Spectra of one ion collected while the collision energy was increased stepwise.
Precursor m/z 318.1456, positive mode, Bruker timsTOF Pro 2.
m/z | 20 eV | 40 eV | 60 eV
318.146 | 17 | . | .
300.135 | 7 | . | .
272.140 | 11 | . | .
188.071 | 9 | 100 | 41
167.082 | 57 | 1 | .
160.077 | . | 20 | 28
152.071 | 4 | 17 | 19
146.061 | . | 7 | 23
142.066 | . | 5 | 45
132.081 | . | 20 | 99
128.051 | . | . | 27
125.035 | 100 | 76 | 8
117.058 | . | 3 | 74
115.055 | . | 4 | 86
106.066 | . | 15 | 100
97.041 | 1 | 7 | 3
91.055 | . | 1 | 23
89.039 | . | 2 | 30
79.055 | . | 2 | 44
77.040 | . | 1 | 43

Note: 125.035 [C5H5N2O2+] is the top peak at low CE, replaced by 106.066 [C7H8N+] once the energy is high.
{"adduct": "[M+H]+", "fragments": "272.140 C15H18N3O2+, 188.071 C11H10NO2+, 167.082 C8H11N2O2+, 160.077 C10H10NO+, 152.071 C8H10NO2+, 146.061 C9H8NO+, 142.066 C10H8N+, 132.081 C9H10N+", "formula": "C16H19N3O4", "smiles": "CC(C)c1noc(CCC(=O)Nc2cccc(CC(=O)O)c2)n1"}
